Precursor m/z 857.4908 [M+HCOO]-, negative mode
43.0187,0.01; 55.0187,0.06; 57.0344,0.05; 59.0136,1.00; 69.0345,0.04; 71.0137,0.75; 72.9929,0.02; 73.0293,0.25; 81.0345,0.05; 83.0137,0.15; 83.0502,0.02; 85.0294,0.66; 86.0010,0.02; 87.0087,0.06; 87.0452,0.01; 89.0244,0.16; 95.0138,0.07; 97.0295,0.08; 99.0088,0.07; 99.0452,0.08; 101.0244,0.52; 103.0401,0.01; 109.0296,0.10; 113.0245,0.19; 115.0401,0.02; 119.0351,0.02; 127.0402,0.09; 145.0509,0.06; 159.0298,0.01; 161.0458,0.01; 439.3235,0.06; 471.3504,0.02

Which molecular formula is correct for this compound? C43H72O14
What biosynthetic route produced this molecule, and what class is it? Terpenoids / Triterpenoids / Oleanane triterpenoids
Detected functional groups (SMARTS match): alcohol, methoxy, glycoside
Give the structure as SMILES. COC1C=C2C3CC(C)(C)CCC3(CO)C(O)CC2(C)C2(C)CCC3C(C)(CO)C(OC4OC(C)C(O)C(OC5OC(CO)C(O)C(O)C5O)C4O)CCC3(C)C12
Most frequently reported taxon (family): Apiaceae
Instrument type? Orbitrap ID-X
CE: 60% (normalized)
